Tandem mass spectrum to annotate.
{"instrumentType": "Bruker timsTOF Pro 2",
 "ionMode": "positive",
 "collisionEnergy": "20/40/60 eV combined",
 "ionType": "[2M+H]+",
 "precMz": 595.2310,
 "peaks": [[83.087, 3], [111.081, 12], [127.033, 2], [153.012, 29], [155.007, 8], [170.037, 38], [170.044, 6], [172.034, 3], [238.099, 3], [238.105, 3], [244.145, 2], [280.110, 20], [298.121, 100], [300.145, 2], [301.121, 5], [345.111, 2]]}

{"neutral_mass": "297.1132", "formula": "C15H20ClNO3", "rdbe": "6", "groups": "carboxylic acid; amide; benzene ring; aryl chloride", "name": "3-[(2-chloro-3-methylphenyl)formamido]-3,4-dimethylpentanoic acid", "smiles": "Cc1cccc(C(=O)NC(C)(CC(=O)O)C(C)C)c1Cl"}
